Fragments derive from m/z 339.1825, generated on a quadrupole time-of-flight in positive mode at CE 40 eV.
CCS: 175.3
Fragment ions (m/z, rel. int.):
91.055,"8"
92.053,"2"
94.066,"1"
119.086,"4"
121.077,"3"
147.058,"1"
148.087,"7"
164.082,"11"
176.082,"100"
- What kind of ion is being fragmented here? [M+H]+
- Molecular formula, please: C19H22N4O2
- Deduced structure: Cc1nc2cc(=O)[nH]n2c(C)c1CNC(=O)C(C)Cc1ccccc1
